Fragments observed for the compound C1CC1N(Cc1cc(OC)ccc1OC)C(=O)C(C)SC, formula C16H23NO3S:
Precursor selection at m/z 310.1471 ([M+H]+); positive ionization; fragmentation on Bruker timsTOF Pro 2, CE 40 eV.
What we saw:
moz: [121.066, 151.076, 91.055, 77.038, 123.081, 78.046, 106.042, 108.056, 93.069]
h: [100, 35, 25, 10, 9, 6, 2, 2, 2]
ion: ["C8H9O+", "C9H11O2+", "C7H7+", "C6H5+", "C8H11O+", "C6H6+", "C7H6O+", "C7H8O+", "C7H9+"]
Ion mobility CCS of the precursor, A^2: 272.2
